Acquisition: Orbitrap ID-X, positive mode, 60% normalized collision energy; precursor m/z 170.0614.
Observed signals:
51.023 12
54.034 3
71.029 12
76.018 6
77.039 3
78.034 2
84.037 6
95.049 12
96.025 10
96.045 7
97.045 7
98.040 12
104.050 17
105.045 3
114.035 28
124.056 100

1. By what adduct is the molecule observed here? [M+H]+
2. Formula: C8H8FNO2
3. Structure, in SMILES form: n1cccc(F)c1C(C)C(=O)O
4. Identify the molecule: potassium 2-(3-fluoropyridin-2-yl)propanoate
